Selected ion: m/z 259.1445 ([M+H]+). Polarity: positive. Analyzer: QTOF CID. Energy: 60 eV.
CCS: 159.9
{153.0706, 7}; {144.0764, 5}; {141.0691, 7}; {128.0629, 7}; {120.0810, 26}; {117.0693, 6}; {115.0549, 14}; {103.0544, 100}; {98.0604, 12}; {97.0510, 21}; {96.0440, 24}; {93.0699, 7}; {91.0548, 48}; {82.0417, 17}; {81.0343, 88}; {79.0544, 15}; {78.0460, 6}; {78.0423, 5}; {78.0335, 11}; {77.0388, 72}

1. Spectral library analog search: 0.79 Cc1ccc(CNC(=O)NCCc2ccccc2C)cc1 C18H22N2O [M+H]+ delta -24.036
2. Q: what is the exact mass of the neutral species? 258.1368
3. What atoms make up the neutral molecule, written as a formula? C15H18N2O2
4. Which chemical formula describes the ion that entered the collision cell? C15H19N2O2+
5. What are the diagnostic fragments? 120.0810 = phenylalanine immonium; 91.0548 = benzyl/tropylium; 77.0388 = phenyl
6. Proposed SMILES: CN(Cc1ccco1)C(=O)C(N)Cc1ccccc1
7. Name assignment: (2S)-2-amino-N-[(furan-2-yl)methyl]-N-methyl-3-phenylpropanamide
